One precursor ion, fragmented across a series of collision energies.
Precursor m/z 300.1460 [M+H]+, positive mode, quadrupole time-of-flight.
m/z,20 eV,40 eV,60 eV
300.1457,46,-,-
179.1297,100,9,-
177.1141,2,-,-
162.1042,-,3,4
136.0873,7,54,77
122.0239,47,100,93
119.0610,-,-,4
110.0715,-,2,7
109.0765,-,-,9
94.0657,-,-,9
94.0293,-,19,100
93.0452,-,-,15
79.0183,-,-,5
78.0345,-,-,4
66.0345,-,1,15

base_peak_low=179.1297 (C9H15N4+); base_peak_high=94.0293 (C5H4NO+)
1. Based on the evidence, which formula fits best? C15H17N5O2
2. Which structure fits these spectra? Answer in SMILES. C1CN(C(=O)c2ccc(=O)[nH]c2)CCN1c1nccc(C)n1
